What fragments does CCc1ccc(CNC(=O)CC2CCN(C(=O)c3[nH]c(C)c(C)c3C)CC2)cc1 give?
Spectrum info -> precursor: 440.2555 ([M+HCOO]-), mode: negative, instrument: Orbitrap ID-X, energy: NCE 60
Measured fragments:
over 30%: m/z 44.9977	259.1807 [C16H23N2O-]
5 to 30%: m/z 151.0869
up to 5%: m/z 41.9980 [CNO-]	108.0813 [C7H10N-]
